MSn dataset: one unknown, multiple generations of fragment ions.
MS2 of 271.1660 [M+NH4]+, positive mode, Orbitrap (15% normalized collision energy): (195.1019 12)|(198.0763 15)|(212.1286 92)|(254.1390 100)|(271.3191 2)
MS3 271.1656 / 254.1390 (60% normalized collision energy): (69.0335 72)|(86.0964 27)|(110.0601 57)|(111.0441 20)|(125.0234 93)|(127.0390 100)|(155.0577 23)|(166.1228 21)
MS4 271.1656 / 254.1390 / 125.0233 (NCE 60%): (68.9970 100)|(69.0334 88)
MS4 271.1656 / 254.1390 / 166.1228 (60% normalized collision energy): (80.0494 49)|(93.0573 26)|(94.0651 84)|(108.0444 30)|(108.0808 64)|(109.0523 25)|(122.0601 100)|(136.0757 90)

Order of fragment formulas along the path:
C13H23N2O4+, minus H3N gives C13H20NO4+, minus C7H15NO gives C6H5O3+
C13H23N2O4+, minus H3N gives C13H20NO4+, minus C3H4O3 gives C10H16NO+
1. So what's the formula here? C13H19NO4
2. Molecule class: Pyranones and derivatives
3. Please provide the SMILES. CCC(C)C(NC(C)=O)c1cc(OC)cc(=O)o1
4. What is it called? Campyrone A
5. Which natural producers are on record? Aspergillus niger
